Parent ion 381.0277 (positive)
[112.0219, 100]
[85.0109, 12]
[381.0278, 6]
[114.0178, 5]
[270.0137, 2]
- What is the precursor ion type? [M+H]+
- Elemental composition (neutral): C16H17BrN2O2S
- Peak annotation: 112.0219 C5H6NS+
- What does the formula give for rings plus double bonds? 9
- Identify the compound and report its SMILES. Cc1ncsc1CN1CC(C(=O)O)C(c2ccc(Br)cc2)C1
- Instrument: Bruker timsTOF Pro 2
- Collision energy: 20/40/60 eV combined
- Collision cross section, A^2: 181.7
